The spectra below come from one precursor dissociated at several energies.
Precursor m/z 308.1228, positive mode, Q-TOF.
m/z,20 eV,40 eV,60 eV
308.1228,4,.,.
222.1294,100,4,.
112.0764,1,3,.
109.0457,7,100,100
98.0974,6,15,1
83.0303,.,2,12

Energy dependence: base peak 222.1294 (C13H17FNO+) at low CE -> 109.0457 (C7H6F+) at high CE.
adduct: [M+H]+
fragments: 222.1294 C13H17FNO+; 109.0457 C7H6F+; 98.0974 C6H12N+
formula: C15H18FN3OS
smiles: Fc1ccccc1COC1CCN(Cc2nncs2)CC1
